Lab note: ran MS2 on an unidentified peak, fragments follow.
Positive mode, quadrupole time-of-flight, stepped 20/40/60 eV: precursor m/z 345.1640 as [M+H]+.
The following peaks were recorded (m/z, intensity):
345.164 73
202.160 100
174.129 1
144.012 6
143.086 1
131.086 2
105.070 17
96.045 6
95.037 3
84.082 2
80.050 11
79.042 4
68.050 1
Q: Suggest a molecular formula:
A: C19H24N2O2S
Q: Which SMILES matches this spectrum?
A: Cc1ccc(CCC2CCN(S(=O)(=O)c3cccnc3)CC2)cc1
Q: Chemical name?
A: 3-({4-[2-(4-methylphenyl)ethyl]piperidin-1-yl}sulfonyl)pyridine
